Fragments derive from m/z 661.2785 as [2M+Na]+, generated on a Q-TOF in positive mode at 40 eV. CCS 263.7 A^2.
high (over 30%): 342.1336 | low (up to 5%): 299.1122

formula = C15H18FN5O2
fragments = 342.1336 C15H18FN5NaO2+
smiles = CC(C)n1nnnc1-c1ccc(NC(=O)C2CCCO2)cc1F
